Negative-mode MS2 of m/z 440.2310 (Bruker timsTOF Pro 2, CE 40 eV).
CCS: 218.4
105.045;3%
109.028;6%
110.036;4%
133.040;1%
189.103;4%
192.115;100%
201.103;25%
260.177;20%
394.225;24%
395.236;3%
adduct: [M+HCOO]-
neutral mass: 395.2321
formula: C22H29N5O2
groups: amide, pyridine, piperidine
smiles: O=C(NCc1cccnc1)C1CCN(c2cncc(OCC3CCCC3)n2)CC1
